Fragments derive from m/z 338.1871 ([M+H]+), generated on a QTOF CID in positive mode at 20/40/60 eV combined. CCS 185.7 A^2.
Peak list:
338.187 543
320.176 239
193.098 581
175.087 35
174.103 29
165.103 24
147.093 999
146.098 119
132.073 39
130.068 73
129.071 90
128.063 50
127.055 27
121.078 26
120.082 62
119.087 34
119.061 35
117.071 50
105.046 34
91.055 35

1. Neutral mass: 337.1790
2. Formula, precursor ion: C20H24N3O2+
3. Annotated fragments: 320.176 C20H22N3O+, 193.098 C10H13N2O2+, 147.093 C9H11N2+, 146.098 C10H12N+, 129.071 C10H9+
4. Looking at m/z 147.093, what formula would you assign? C9H11N2+
5. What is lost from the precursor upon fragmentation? H2O (water) to 320.176
6. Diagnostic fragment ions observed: 91.055 = benzyl/tropylium
7. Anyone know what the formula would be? C20H23N3O2
8. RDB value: 11
9. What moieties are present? amide, alcohol, aniline nitrogen, benzene ring, pyridine, pyrrolidine
10. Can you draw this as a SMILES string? O=C(c1cc(N2CCCC2)ccn1)N1CCc2ccccc2C1CO
11. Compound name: {2-[4-(pyrrolidin-1-yl)pyridine-2-carbonyl]-1,2,3,4-tetrahydroisoquinolin-1-yl}methanol
